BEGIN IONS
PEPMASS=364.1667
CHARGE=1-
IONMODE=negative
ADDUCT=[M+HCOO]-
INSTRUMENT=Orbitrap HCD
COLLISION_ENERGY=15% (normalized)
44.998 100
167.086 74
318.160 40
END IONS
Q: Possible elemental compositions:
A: C20H21N3O (+0.1 ppm), C10H19F2N9O (+1.4 ppm), C8H24F2N7O2P (-3.8 ppm); 11 CHNOPSFCl formulas within 5 ppm
Q: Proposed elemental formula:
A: C20H21N3O
Q: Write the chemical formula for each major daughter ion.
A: 318.160 C20H20N3O-
Q: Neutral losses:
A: CH2O2 (formic acid from the adduct) to 318.160
Q: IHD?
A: 12
Q: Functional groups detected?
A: amide; benzene ring; imidazole
Q: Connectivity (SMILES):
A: O=C(NCCCn1ccnc1)C(c1ccccc1)c1ccccc1
